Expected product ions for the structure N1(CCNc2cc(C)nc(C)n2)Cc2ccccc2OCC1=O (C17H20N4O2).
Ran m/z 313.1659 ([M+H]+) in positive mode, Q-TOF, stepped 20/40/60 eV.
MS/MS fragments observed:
91.055 15
119.050 25
124.087 18
160.076 7
162.092 5
190.087 90
313.167 100
Ion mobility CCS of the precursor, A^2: 173.8
